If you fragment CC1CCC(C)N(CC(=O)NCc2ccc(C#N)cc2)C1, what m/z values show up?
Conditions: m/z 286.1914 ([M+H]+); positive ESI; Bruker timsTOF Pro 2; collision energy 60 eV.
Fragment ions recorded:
70.0658 (3) (C4H8N+)
72.0817 (2) (C4H10N+)
82.0651 (3) (C5H8N+)
83.0862 (15) (C6H11+)
84.0817 (5) (C5H10N+)
89.0392 (17) (C7H5+)
97.1026 (5) (C7H13+)
98.0972 (23) (C6H12N+)
116.0503 (54) (C8H6N+)
124.1127 (2) (C8H14N+)
126.1283 (100) (C8H16N+)
CCS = 177.8
